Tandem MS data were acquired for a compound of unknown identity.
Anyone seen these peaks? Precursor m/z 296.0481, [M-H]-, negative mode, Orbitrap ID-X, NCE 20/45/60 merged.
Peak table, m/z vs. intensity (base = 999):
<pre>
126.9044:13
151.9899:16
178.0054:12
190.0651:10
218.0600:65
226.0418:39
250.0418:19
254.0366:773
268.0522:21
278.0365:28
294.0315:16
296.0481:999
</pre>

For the [M-H]- case the neutral comes to 296.0481 + 1.0073 = 297.0554 Da.
Elemental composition C17H12ClNO2 (-0.9 ppm, RDBE 12), picked from 25 formulas within 5 ppm.
My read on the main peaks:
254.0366 C15H9ClNO-, loss of C2H2O
226.0418 C14H9ClN-, loss of C3H2O2
218.0600 C15H8NO-, loss of C2H3ClO
For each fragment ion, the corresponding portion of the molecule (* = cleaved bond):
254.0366 *c1c(-c2ccccc2)c2cc(Cl)ccc2[nH]c1=O
218.0600 *c1ccc2[nH]c(=O)c(*)c(-c3ccccc3)c2c1
Structure: CC(=O)c1c(-c2ccccc2)c2cc(Cl)ccc2[nH]c1=O (C17H12ClNO2).
